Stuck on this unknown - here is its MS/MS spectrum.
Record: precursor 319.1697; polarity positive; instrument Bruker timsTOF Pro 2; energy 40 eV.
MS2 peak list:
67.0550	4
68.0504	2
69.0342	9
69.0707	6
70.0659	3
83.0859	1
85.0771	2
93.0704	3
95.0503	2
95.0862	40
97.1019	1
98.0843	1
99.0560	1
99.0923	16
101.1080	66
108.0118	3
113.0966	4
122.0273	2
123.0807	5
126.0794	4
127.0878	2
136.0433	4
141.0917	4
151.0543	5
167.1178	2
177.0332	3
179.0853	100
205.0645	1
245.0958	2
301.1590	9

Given [M+H]+, one obtains M = 319.1697 - 1.0073 = 318.1624 Da.
formula_candidates=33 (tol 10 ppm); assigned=C14H26N2O4S; error=+3.4 ppm; rdbe=3
Top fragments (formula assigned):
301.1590 C14H25N2O3S+, loss of water (H2O)
123.0807 C8H11O+, loss of C6H16N2O3S
101.1080 C5H13N2+, loss of C9H14O4S
99.0923 C5H11N2+, loss of C9H16O4S
95.0862 C7H11+, loss of C7H16N2O4S
69.0707 C5H9+, loss of C9H18N2O4S
69.0342 C4H5O+, loss of C10H22N2O3S
Structural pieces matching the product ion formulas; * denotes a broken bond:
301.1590 *CCC(C(=O)N1CCCN(S(C)(=O)=O)CC1)C(*)C(C)C
101.1080 *N1CCCN(*)CC1
99.0923 *N1CCCN(*)CC1
69.0342 *C1CCOC1*
The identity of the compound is CC(C)C1OCCC1C(=O)N1CCCN(S(C)(=O)=O)CC1, formula C14H26N2O4S.
Some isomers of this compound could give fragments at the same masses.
